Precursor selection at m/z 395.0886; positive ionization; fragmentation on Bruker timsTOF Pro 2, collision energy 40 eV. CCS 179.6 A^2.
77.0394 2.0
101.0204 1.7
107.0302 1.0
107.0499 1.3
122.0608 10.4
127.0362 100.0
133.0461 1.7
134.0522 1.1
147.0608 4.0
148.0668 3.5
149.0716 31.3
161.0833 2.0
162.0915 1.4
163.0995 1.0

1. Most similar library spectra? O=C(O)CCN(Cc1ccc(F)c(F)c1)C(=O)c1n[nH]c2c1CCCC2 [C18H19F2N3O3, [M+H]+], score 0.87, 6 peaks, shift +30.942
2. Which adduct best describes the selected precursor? [M+H]+
3. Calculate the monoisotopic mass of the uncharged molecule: 394.0799
4. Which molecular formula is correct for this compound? C18H16F2N2O4S
5. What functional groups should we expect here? sulfone, methoxy, benzene ring, aryl fluoride
6. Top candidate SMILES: COc1ccc(-c2noc(C(C)S(=O)(=O)Cc3ccc(F)c(F)c3)n2)cc1
